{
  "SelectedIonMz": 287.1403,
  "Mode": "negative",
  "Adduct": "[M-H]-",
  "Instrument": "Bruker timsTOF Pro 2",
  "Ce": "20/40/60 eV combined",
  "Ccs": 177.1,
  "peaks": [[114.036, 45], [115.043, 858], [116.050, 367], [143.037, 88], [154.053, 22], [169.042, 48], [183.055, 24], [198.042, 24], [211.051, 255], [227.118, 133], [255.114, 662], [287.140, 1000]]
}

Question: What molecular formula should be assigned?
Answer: C16H20N2O3
Question: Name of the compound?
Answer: methyl 2-[(1H-indol-5-yl)formamido]-3-methylpentanoate
Question: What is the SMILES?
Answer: CCC(C)C(NC(=O)c1ccc2[nH]ccc2c1)C(=O)OC
